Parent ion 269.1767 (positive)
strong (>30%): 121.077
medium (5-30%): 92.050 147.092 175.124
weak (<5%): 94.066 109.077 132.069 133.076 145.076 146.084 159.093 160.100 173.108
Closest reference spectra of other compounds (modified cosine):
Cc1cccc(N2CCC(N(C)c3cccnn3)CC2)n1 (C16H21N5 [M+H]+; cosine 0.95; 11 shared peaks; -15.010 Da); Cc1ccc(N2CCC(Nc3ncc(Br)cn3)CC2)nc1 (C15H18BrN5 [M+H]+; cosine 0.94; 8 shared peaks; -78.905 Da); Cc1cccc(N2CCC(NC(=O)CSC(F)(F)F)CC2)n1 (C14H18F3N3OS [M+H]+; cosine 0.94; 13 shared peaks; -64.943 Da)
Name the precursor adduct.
[M+H]+
Formula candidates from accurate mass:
C16H20N4 (+2.3 ppm), C10H22F2N4O2 (-6.2 ppm), C15H24O4 (+7.3 ppm), C12H26ClFN2O (-8.7 ppm); 10 CHNOPSFCl formulas within 10 ppm
Anyone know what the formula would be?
C16H20N4
Formula, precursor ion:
C16H21N4+
Assign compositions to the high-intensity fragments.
175.124 C11H15N2+; 147.092 C9H11N2+; 133.076 C8H9N2+; 121.077 C7H9N2+; 92.050 C6H6N+
Substructure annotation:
pyridine, piperidine
State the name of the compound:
N-[1-(5-methylpyridin-2-yl)piperidin-4-yl]pyridin-2-amine
Structure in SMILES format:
Cc1ccc(N2CCC(Nc3ccccn3)CC2)nc1
Instrument:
Bruker timsTOF Pro 2
CE:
40 eV
Collision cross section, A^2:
162.3
